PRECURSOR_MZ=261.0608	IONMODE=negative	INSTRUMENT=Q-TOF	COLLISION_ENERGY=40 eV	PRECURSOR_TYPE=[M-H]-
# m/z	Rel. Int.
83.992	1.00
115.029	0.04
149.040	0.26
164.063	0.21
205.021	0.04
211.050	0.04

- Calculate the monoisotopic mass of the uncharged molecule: 262.0688
- Which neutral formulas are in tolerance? C12H11FN4S (-2.9 ppm), C9H17F3OS2 (+3.0 ppm), C12H16F2S2 (+7.4 ppm); 28 CHNOPSFCl formulas within 10 ppm
- Molecular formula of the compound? C12H11FN4S
- Ion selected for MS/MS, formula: C12H10FN4S-
- Top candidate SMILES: Cn1c(NCc2cscn2)nc2c(F)cccc21
